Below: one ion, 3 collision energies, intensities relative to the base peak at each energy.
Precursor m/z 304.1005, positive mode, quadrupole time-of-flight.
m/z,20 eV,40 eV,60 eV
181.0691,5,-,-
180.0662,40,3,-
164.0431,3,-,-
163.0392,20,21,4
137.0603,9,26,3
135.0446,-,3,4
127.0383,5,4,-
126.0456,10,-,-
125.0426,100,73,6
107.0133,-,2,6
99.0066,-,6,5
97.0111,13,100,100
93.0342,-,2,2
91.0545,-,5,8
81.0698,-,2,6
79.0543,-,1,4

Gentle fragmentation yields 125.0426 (C7H9S+) as the main ion, while stronger fragmentation makes 97.0111 (C5H5S+) the main ion.
- Precursor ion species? [M+H]+
- Which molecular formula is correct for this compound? C16H17NO3S
- Which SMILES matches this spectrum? CCC(NC(=O)c1ccc2c(c1)OCCO2)c1cccs1
